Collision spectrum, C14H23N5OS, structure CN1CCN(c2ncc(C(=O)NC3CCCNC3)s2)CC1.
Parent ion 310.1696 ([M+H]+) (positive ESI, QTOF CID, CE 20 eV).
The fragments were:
+++ (above 30% of base peak): 210.070 / 310.170
++ (5-30%): 127.087 / 184.091
Collision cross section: 181.0
